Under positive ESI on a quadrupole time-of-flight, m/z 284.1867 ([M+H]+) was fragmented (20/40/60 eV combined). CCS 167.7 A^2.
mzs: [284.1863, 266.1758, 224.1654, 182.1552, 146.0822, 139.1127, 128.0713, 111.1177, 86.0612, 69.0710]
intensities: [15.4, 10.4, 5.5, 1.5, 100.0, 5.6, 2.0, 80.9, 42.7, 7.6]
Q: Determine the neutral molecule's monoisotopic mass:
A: 283.1784
Q: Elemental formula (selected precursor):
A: C15H26NO4+
Q: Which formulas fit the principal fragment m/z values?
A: 266.1758 C15H24NO3+, 224.1654 C13H22NO2+, 146.0822 C6H12NO3+, 139.1127 C9H15O+, 111.1177 C8H15+, 86.0612 C4H8NO+, 69.0710 C5H9+
Q: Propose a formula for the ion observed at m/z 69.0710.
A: C5H9+
Q: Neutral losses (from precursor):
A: H2O (water) to 266.1758, C2H4O2 (acetic acid) to 224.1654
Q: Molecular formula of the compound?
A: C15H25NO4
Q: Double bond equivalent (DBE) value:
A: 4
Q: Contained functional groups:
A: carboxylic acid; amide; morpholine
Q: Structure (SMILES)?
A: CCC1CCC(C(=O)N2CCOCC2CC(=O)O)CC1
